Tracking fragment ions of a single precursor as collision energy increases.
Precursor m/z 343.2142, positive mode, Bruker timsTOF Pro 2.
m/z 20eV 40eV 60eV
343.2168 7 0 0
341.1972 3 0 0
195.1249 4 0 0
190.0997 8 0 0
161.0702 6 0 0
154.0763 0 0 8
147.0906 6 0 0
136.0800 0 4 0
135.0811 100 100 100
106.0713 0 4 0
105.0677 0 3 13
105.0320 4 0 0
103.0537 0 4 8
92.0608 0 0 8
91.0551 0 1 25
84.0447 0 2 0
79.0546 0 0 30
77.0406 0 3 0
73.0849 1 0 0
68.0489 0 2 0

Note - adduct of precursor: [M+H]+
Which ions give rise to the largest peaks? 135.0811 C9H11O+, 91.0551 C7H7+, 79.0546 C6H7+
Molecular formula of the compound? C19H26N4O2
Give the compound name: rac-(5R,6R)-5-{[(4-methoxy-2-methylphenyl)methyl]amino}-1-methyl-6-(1-methyl-1H-pyrazol-5-yl)piperidin-2-one
What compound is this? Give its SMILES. COc1ccc(CNC2CCC(=O)N(C)C2c2ccnn2C)c(C)c1
